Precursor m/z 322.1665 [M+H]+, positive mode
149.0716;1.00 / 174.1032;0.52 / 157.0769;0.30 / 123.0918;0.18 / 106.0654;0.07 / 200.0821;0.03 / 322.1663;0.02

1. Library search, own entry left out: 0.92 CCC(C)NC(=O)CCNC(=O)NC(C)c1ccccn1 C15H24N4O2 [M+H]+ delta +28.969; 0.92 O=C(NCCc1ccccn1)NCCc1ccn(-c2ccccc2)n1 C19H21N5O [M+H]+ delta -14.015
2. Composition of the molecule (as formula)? C18H19N5O
3. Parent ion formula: C18H20N5O+
4. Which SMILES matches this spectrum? Cc1cccnc1CNC(=O)NCc1ccccc1-n1cccn1
5. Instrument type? Bruker timsTOF Pro 2
6. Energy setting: 20 eV
7. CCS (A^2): 173.4
